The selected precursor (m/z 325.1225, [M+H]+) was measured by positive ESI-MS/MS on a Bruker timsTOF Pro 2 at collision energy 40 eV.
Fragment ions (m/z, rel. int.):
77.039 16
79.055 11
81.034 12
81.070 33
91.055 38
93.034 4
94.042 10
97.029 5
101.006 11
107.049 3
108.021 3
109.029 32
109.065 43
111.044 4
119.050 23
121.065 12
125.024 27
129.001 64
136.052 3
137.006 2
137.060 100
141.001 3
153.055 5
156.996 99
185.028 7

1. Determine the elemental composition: C15H20N2O4S
2. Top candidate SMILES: CCOc1ccc(OCC)c(S(=O)(=O)n2nc(C)cc2C)c1
